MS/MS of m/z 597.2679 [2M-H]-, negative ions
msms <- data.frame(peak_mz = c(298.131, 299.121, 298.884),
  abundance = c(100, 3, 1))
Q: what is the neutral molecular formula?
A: C15H17N5O2
Q: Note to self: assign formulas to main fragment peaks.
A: 298.131 C15H16N5O2-
Q: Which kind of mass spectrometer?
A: Bruker timsTOF Pro 2
Q: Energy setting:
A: 20 eV
Q: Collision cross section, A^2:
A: 225.7
